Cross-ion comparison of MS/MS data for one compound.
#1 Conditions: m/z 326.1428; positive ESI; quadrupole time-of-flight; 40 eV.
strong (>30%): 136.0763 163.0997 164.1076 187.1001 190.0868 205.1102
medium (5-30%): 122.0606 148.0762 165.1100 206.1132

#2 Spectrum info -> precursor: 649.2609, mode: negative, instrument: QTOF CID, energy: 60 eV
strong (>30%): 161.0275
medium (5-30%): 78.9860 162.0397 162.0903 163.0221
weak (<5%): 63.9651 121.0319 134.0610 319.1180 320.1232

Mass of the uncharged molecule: 325.1355 from 326.1428 as [M+H]+; 325.1341 from 649.2609 as [2M-H]-.
Formula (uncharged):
C16H23NO4S
Which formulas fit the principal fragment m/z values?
from the [M+H]+ precursor, 205.1102 C12H15NO2+; 187.1001 C12H13NO+; 164.1076 C10H14NO+; 163.0997 C10H13NO+; 136.0763 C8H10NO+
Translate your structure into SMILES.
CC(C)CS(=O)(=O)CC(=O)N1CCC(C)c2cccc(O)c21
